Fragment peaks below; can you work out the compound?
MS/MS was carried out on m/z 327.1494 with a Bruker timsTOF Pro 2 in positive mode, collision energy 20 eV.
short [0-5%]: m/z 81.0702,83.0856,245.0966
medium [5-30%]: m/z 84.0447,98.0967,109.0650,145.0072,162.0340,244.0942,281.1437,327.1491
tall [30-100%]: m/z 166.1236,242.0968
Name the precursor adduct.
[M+H]+
Give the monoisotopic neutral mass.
326.1413
Ion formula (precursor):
C14H23N4O3S+
Annotate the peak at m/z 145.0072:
C4H5N2O2S+
Best-fit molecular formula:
C14H22N4O3S
Candidate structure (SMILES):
n1(C)cc(S(=O)(=O)NC2(C(=O)NCC=C)CCCCC2)cn1
Compound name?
1-(1-methyl-1H-pyrazole-4-sulfonamido)-N-(prop-2-en-1-yl)cyclohexane-1-carboxamide
